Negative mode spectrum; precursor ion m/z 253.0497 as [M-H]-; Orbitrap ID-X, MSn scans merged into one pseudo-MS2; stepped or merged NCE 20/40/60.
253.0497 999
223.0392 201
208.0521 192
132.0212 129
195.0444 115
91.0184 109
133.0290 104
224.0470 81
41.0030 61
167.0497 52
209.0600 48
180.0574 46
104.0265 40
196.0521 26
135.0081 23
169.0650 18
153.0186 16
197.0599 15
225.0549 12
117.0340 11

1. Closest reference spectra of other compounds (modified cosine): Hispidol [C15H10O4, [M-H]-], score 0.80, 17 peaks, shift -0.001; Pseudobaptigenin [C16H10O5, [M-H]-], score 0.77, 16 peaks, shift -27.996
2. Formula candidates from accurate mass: C9H11N4O3P (+0.4 ppm), C10H19ClOS2 (+1.5 ppm), C15H10O4 (-3.7 ppm); 17 CHNOPSFCl formulas within 5 ppm
3. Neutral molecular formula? C15H10O4
4. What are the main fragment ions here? 208.0521 C14H8O2-; 132.0212 C8H4O2-; 91.0184 C6H3O-
5. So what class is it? Isoflavonoids / Isoflav-2-enes
6. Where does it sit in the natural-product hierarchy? Shikimates and Phenylpropanoids; Isoflavonoids
7. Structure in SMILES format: O=c1c(-c2ccc(O)cc2)coc2cc(O)ccc12
8. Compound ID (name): daidzein
